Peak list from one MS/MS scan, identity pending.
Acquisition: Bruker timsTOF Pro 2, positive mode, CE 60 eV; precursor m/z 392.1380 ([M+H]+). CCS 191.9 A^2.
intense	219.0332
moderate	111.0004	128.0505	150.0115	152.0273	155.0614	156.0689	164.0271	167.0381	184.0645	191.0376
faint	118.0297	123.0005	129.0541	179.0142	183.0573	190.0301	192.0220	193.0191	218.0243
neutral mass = 391.1299
precursor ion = C19H23ClN3O4+
fragments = 219.0332 C11H8ClN2O+, 191.0376 C10H8ClN2+, 156.0689 C10H8N2+, 129.0541 C6H9O3+, 111.0004 C6H4Cl+
formula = C19H22ClN3O4
smiles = Cc1c(C(=O)N(CCC(=O)O)C2CCOCC2)cnn1-c1ccccc1Cl
